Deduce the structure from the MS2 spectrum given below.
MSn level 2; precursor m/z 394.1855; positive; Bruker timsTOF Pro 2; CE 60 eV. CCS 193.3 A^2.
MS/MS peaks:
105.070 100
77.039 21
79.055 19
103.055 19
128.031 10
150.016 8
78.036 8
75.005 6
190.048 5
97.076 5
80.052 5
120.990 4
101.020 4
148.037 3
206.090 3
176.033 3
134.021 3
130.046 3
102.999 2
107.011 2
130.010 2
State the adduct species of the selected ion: [M+H]+
What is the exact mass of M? 393.1776
Best-matching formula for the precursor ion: C19H23F3N5O+
What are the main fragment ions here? 105.070 C8H9+, 79.055 C6H7+, 77.039 C6H5+
What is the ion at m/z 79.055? C6H7+
What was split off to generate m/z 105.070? C11H14F3N5O
Indicative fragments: 77.039 = phenyl
What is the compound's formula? C19H22F3N5O
Q: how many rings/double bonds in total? 10
Structural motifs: amide, tertiary amine, benzene ring, piperazine, trifluoromethyl
Annotation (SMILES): O=C(c1nnn(C2CC2)c1C(F)(F)F)N1CCN(CCc2ccccc2)CC1
Substance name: 1-[1-cyclopropyl-5-(trifluoromethyl)-1H-1,2,3-triazole-4-carbonyl]-4-(2-phenylethyl)piperazine
